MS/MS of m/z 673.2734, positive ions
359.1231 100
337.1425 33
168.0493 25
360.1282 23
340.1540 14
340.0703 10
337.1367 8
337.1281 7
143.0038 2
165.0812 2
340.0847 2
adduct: [2M+H]+
formula: C17H16N6O2
instrument: Bruker timsTOF Pro 2
collision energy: stepped 20/40/60 eV
ccs: 243.3
